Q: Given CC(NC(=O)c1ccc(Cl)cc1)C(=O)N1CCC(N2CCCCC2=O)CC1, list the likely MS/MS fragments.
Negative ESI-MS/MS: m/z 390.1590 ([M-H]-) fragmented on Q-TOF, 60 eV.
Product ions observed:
mz_array = np.array([96.047, 98.061, 111.001, 123.091, 144.045, 149.004, 153.011, 164.024, 164.029, 164.999, 208.032])
intensity_array = np.array([17, 77, 100, 3, 10, 43, 19, 8, 20, 31, 8])
